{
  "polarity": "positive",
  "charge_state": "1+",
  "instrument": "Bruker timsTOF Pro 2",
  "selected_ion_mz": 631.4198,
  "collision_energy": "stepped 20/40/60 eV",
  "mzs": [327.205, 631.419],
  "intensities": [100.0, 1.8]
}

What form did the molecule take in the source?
[2M+Na]+
Give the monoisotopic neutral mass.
304.2151
Which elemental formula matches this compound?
C18H28N2O2
